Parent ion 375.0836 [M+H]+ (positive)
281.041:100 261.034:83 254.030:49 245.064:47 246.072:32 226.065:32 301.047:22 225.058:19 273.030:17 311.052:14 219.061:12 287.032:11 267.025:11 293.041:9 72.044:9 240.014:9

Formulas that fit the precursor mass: C9H20FN6O3PS2 (+0.9 ppm), C15H14ClF3N4O2 (+1.6 ppm), C10H15Cl2F3N8 (+3.9 ppm); 83 CHNOPSFCl formulas within 5 ppm. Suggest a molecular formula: C15H14ClF3N4O2. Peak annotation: 301.047 C12H9ClF3N4+, 287.032 C11H7ClF3N4+, 254.030 C11H7ClF2N3+, 245.064 C12H7F2N4+, 72.044 C3H6NO+. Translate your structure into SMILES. c1(Cl)c(C)[nH]c2c(N3CCOC(CO)C3)c(C#N)c(C(F)(F)F)nc12. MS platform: Orbitrap ID-X. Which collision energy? NCE 60.
